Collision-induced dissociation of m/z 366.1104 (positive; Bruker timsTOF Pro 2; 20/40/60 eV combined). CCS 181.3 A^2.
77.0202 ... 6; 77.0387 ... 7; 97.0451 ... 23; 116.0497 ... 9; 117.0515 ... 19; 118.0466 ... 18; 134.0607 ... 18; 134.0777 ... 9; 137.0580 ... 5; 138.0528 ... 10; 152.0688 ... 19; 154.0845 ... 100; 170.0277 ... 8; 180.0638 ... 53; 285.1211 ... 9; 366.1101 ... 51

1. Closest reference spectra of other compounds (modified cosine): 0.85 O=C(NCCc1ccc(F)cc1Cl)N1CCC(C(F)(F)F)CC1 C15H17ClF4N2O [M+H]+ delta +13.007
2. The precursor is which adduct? [M+H]+
3. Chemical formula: C14H18F3N3O3S
4. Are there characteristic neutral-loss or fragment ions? 77.0387 = phenyl
5. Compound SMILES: C1CN(C(=O)NCc2cccc(S(N)(=O)=O)c2)CCC1C(F)(F)F
